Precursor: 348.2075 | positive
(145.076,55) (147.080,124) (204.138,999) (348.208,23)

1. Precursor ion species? [M+H]+
2. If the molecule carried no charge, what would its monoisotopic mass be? 347.1998
3. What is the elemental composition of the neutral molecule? C22H25N3O
4. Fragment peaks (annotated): 204.138 C13H18NO+; 147.080 C10H11O+; 145.076 C9H9N2+
5. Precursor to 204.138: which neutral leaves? C9H8N2
6. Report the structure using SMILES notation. O=C(CCCc1ccccc1)NCCCn1ccnc1-c1ccccc1
7. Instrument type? Orbitrap ID-X
8. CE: NCE 30%
